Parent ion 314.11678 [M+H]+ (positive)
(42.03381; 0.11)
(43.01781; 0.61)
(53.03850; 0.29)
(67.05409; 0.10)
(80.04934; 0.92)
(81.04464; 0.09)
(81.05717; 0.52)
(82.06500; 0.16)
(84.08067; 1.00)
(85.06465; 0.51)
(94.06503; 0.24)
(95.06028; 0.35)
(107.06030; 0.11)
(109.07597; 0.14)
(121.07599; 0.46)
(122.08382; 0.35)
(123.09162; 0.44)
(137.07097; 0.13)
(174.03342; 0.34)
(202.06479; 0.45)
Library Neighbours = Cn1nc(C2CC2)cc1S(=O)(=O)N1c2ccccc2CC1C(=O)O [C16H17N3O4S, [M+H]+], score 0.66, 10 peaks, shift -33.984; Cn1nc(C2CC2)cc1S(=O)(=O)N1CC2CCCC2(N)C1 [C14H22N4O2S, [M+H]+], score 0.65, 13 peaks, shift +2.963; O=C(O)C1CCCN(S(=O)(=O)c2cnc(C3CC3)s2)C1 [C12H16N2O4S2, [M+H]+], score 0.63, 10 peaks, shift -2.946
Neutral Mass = 313.1096
Candidate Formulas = C16H16ClN5 (+0.3 ppm), C13H19N3O4S (-0.4 ppm), C14H12FN7O (+2.5 ppm); 20 CHNOPSFCl formulas within 5 ppm
Formula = C13H19N3O4S
Precursor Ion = C13H20N3O4S+
Fragments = 85.06465 C5H9O+, 84.08067 C5H10N+, 81.05717 C5H7N+, 80.04934 C5H6N+, 43.01781 C2H3O+
Smiles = Cn1nc(C2CC2)cc1S(=O)(=O)N1CCCC1(C)C(=O)O
Instrument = Orbitrap ID-X
Collision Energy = 60% (normalized)
